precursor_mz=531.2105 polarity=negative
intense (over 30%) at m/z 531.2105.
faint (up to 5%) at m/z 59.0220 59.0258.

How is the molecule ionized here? [M-H]-
MolecularFormula: C29H27F3N6O
Unsaturation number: 18
Any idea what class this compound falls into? Benzene and substituted derivatives / Anilides
What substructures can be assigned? amide; tertiary amine; benzene ring; piperazine; imidazole; trifluoromethyl; alkyne
What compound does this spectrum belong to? Ponatinib
Annotated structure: Cc1ccc(C(=O)Nc2ccc(CN3CCN(C)CC3)c(C(F)(F)F)c2)cc1C#Cc1cnc2cccnn12
MS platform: Orbitrap ID-X
CE: NCE 20
